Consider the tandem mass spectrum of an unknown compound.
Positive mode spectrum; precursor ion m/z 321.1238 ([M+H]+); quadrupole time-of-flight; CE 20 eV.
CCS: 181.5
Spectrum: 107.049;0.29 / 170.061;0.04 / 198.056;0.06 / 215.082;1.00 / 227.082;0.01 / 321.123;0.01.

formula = C19H16N2O3
smiles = c1cc(O)ccc1CNC(=O)c1cc(Oc2ccccc2)ccn1
